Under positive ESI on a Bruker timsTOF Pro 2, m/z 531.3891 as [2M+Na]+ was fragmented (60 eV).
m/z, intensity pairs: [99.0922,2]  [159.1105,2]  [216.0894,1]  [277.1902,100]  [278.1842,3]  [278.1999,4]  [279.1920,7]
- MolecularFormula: C14H26N2O2
- Deduced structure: CC1CCCC(OCC(=O)N2CCNCC2C)C1
